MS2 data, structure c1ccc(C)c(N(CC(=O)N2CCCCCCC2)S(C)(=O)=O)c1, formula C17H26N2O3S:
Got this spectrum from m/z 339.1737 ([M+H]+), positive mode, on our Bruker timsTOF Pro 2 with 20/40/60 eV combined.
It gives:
- 91.0548[9]
- 120.0816[100]
- 260.1890[61]
- 339.1745[8]
